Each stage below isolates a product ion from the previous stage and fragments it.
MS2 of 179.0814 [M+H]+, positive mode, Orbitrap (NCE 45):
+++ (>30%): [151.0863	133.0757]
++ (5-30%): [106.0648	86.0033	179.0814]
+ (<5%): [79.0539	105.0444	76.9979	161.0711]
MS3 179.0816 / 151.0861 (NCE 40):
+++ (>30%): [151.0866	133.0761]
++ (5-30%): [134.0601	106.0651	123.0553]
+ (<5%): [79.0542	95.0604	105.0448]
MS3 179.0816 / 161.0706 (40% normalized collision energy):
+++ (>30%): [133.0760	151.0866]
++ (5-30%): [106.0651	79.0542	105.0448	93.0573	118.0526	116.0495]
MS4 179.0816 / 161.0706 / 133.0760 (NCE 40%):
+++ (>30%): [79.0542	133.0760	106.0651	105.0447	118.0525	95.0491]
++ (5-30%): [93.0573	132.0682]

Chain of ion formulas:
C9H11N2O2+, minus CO gives C8H11N2O+
C9H11N2O2+, minus H2O gives C9H9N2O+, minus CO gives C8H9N2+
Write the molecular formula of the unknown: C9H10N2O2
Canonical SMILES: O=C(O)c1ccc2c(n1)CCCN2
